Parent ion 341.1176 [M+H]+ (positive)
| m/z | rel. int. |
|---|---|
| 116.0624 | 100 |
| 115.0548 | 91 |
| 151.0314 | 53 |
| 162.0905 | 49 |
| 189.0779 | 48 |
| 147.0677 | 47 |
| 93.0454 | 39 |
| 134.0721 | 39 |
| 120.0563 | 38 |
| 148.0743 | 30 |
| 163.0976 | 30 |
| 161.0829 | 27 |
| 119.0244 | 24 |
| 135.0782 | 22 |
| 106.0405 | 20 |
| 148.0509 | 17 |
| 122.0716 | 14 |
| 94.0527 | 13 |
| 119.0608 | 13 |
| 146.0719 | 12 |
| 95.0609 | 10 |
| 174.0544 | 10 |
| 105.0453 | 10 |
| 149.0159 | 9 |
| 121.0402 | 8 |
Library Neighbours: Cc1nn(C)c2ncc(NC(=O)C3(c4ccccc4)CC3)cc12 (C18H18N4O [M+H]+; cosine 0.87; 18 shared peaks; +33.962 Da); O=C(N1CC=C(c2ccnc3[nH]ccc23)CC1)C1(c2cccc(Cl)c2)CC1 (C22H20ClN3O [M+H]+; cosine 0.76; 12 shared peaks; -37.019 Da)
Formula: C18H17ClN4O
Fragments: 189.0779 C9H9N4O+, 162.0905 C10H12NO+, 151.0314 C9H8Cl+, 116.0624 C9H8+, 115.0548 C9H7+
Smiles: Cc1nn(C)c2ncc(NC(=O)C3CCc4c(Cl)cccc43)cc12
Instrument: Bruker timsTOF Pro 2
Collision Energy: 60 eV
